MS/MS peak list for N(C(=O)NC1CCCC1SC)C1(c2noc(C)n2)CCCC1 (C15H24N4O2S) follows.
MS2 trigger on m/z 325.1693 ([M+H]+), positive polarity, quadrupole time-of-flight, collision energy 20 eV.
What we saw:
84.081	99
109.076	226
115.058	138
132.084	351
134.080	30
151.086	924
158.064	75
168.113	999
